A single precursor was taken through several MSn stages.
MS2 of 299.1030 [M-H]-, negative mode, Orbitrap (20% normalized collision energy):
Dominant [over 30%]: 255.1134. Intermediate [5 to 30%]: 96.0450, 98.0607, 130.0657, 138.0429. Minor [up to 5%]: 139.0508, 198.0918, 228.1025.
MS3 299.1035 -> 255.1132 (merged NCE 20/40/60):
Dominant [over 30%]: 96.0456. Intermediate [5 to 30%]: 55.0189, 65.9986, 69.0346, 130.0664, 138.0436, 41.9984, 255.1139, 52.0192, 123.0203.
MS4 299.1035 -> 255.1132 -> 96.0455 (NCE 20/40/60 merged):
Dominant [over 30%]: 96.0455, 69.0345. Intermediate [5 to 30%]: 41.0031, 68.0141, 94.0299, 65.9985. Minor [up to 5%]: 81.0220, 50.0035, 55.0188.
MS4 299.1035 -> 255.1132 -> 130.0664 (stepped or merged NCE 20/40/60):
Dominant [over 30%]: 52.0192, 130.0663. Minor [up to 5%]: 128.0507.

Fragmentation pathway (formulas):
C16H15N2O4- -(CO2)-> C15H15N2O2- -(C10H9NO)-> C5H6NO-
C16H15N2O4- -(CO2)-> C15H15N2O2- -(C6H7NO2)-> C9H8N-
Formula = C16H16N2O4
Smiles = c1cccc2c1C(NC(=O)c1c(C)noc1C)(C(=O)O)CC2
